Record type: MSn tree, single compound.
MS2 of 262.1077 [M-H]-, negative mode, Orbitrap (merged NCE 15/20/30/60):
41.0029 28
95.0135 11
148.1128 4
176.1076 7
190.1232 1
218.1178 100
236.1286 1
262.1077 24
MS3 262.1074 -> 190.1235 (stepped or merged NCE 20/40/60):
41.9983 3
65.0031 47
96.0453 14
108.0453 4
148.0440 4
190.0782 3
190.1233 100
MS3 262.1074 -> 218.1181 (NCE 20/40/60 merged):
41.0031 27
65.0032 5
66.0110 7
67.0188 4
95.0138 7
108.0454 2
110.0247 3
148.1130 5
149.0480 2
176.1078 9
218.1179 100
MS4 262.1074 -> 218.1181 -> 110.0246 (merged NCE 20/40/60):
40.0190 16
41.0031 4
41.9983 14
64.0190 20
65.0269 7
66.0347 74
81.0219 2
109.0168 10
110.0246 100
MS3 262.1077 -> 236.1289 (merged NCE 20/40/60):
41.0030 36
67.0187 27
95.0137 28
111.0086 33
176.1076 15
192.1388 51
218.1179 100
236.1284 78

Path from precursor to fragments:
C14H16NO4- -(C2O3)-> C12H16NO-
C14H16NO4- -(CO2)-> C13H16NO2- -(C8H12)-> C5H4NO2-
- Which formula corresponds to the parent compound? C14H17NO4
- Structure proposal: O=C(O)c1ccc(C(=O)N2CC3CCCCC3C2)o1
